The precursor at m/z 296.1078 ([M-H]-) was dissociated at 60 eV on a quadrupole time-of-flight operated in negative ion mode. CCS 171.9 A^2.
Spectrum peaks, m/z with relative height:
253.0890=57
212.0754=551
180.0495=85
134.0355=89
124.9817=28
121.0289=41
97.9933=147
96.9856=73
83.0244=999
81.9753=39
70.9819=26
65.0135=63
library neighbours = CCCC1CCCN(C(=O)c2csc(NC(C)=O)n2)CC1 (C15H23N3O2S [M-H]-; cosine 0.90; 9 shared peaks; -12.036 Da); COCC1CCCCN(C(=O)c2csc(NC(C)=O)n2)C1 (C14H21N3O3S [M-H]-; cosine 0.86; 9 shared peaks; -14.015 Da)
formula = C13H19N3O3S
groups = amide; methoxy; thiazole
smiles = COC1CCCN(C(=O)c2csc(NC(C)=O)n2)CC1
